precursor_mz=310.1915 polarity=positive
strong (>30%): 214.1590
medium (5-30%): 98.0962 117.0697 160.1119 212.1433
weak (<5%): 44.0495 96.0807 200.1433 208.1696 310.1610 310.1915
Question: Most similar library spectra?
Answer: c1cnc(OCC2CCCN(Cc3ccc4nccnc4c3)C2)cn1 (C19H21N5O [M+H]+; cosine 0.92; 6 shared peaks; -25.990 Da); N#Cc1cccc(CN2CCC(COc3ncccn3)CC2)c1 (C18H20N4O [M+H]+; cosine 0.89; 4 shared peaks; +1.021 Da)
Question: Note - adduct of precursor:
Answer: [M+H]+
Question: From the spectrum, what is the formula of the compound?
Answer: C19H23N3O
Question: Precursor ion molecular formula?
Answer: C19H24N3O+
Question: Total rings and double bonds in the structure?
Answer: 10
Question: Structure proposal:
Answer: C1CC(COc2ncccn2)CN(C2Cc3ccccc3C2)C1
Question: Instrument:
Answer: Orbitrap ID-X
Question: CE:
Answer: 30% (normalized)
